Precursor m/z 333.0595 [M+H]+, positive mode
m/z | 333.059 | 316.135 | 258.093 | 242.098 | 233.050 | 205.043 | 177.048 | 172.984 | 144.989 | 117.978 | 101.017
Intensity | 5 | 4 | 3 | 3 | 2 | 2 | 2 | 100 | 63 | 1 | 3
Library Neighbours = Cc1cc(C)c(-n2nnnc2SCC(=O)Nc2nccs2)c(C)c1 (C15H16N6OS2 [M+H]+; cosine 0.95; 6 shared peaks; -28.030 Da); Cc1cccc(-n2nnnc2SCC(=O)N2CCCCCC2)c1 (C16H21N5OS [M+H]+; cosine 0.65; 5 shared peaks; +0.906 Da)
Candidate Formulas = C13H12N6OS2 (+2.5 ppm), C10H17ClO10 (+3.6 ppm), C11H9N8O3P (-3.9 ppm); 53 CHNOPSFCl formulas within 5 ppm
Formula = C13H12N6OS2
Precursor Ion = C13H13N6OS2+
Fragments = 172.984 C5H5N2OS2+; 144.989 C4H5N2S2+
Groups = amide; thioether; benzene ring; thiazole
Smiles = Cc1ccc(-n2nnnc2SCC(=O)Nc2nccs2)cc1
Name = 2-{[1-(4-methylphenyl)-1H-tetraazol-5-yl]sulfanyl}-N-(1,3-thiazol-2-yl)acetamide
Instrument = Orbitrap ID-X
Collision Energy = NCE 15
